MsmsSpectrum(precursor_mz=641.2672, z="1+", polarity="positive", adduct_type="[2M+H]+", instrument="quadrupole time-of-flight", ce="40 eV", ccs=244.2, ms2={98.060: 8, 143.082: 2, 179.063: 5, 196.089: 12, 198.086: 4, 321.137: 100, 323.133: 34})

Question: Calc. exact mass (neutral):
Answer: 320.1292
Question: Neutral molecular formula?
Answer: C17H21ClN2O2
Question: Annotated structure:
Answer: O=C1CCCC(C(=O)NCC2(c3ccc(Cl)cc3)CCC2)N1
